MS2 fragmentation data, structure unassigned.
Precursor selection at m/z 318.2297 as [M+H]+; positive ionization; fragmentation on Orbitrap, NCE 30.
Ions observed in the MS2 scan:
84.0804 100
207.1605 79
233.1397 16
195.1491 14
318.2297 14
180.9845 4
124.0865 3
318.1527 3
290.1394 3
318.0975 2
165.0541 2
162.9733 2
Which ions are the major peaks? 233.1397 C12H17N4O+; 207.1605 C11H19N4+; 195.1491 C11H19N2O+; 124.0865 C6H10N3+; 84.0804 C5H10N+. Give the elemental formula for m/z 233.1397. C12H17N4O+. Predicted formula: C17H27N5O. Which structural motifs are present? aniline nitrogen, urea, piperidine, pyrimidine. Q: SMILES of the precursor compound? Cc1cnc(N(C)C2CCCN(C(=O)NC3CCCC3)C2)nc1.
